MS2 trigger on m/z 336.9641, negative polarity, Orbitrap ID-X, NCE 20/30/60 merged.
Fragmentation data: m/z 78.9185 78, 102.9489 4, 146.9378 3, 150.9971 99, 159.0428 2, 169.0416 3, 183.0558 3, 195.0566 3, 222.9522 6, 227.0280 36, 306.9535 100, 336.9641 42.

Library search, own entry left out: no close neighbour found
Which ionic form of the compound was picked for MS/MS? [M-H]-
Assigned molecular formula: C13H11BrN2O2S
Degrees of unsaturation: 9
Give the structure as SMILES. O=C(Nc1nc2c(s1)COCC2)c1ccccc1Br
